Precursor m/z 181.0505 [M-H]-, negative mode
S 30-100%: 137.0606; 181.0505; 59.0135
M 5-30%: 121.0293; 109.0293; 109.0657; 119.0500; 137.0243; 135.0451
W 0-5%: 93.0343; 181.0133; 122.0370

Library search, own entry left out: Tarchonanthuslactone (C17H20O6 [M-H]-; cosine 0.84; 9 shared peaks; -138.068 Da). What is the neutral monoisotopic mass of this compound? 182.0579. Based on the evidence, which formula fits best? C9H10O4. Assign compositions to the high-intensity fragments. 137.0606 C8H9O2-; 135.0451 C8H7O2-; 121.0293 C7H5O2-; 119.0500 C8H7O-; 109.0657 C7H9O-; 109.0293 C6H5O2-; 93.0343 C6H5O-; 59.0135 C2H3O2-. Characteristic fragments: 59.0135 = acetate or sugar cross-ring ion. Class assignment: Phenylpropanoids and polyketides > Phenylpropanoic acids. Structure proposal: O=C(O)CCc1ccc(O)c(O)c1. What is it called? Dihydrocaffeic acid. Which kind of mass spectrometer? Orbitrap ID-X. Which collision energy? NCE 20.
